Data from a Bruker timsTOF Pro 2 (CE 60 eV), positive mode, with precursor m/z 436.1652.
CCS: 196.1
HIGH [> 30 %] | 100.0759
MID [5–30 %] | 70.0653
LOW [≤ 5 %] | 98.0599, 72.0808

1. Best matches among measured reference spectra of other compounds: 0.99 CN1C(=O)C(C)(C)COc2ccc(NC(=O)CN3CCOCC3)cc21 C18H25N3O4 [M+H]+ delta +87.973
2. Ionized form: [M+H]+
3. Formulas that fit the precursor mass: C19H25N5O5S (+0.7 ppm), C17H27F2N5O2S2 (+1.1 ppm), C12H28ClFN7O5P (+3.9 ppm), C19H28ClF2N3O2S (+4.7 ppm); 183 CHNOPSFCl formulas within 10 ppm
4. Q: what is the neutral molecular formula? C19H25N5O5S
5. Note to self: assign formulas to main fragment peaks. 100.0759 C5H10NO+; 72.0808 C4H10N+; 70.0653 C4H8N+
6. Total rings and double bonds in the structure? 10
7. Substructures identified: amide; tertiary amine; sulfonamide; benzene ring; morpholine
8. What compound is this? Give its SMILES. c1cc(NC(=O)c2cc(S(=O)(=O)NC)cn2C)ccc1NC(=O)CN1CCOCC1
